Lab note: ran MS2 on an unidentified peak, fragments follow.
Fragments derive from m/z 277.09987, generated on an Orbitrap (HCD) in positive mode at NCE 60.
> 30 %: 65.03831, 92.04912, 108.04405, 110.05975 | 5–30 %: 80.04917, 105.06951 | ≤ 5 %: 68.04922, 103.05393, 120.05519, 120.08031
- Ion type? [M+H]+
- MolecularFormula: C14H16N2O2S
- Proposed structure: Nc1ccc(S(=O)(=O)NCCc2ccccc2)cc1
